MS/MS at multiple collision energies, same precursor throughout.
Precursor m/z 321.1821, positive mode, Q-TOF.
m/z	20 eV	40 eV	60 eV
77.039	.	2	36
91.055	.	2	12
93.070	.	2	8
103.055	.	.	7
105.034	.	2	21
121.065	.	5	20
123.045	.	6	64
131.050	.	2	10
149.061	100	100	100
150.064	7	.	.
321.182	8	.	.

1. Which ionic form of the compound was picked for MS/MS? [M+H]+
2. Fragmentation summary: 149.061 C9H9O2+; 123.045 C7H7O2+; 121.065 C8H9O+; 105.034 C7H5O+; 91.055 C7H7+; 77.039 C6H5+
3. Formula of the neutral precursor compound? C17H24N2O4
4. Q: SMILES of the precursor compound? CNC(=O)C1(COC)CCCN1Cc1ccc2c(c1)OCCO2
